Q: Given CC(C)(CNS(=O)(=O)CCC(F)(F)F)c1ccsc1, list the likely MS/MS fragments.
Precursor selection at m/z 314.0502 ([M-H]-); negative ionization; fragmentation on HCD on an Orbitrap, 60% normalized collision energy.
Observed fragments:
**Large (over 30%)** 63.9622 [O2S-], 64.9701 [HO2S-], 125.0431 [C7H9S-]
**Medium (5 to 30%)** 48.9751 [HOS-], 82.9607, 91.9811 [CH2NO2S-], 154.0698 [C8H12NS-]
**Small (up to 5%)** 82.9959 [C4H3S-], 160.9888 [C3H4F3O2S-], 169.0331, 200.0212 [C8H10NOS2-], 218.0317 [C8H12NO2S2-]
